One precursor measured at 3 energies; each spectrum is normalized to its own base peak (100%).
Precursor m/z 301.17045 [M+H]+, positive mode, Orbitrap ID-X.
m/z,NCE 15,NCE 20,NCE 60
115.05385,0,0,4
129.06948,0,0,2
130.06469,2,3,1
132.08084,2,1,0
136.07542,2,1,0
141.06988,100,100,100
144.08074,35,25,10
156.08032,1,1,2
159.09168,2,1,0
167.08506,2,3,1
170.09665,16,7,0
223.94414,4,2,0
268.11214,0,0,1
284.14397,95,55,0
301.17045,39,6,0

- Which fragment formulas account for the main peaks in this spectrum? 284.14397 C21H18N+; 170.09665 C12H12N+; 144.08074 C10H10N+; 141.06988 C11H9+
- Based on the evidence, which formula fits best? C21H20N2
- Which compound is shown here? 2-(1H-indol-3-yl)-N-(naphthalen-1-ylmethyl)ethanamine
- Predicted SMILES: c1ccc2c(CNCCc3c[nH]c4ccccc34)cccc2c1
